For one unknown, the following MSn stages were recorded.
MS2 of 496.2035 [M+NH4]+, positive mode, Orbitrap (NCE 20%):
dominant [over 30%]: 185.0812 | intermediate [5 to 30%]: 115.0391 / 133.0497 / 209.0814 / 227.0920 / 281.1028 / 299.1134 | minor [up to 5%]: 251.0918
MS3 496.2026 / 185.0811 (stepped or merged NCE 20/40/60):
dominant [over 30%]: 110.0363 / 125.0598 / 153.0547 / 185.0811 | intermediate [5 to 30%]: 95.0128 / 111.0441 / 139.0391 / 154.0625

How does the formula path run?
C20H34NO13+, minus C11H21NO9 gives C9H13O4+
Q: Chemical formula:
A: C20H30O13
Q: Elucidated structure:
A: COc1cc(OC2OC(COC3OCC(O)C(O)C3O)C(O)C(O)C2O)cc(OC)c1OC
